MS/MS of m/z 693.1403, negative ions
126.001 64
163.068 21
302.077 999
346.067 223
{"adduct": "[2M-H]-", "formula": "C16H14FN3O3S", "name": "5-{[2-(4-fluoro-1-methyl-1H-1,3-benzodiazol-2-yl)ethyl]carbamoyl}thiophene-2-carboxylic acid", "smiles": "Cn1c(CCNC(=O)c2ccc(C(=O)O)s2)nc2c(F)cccc21", "instrument": "Bruker timsTOF Pro 2", "collision_energy": "20/40/60 eV combined", "ccs": "248.5"}
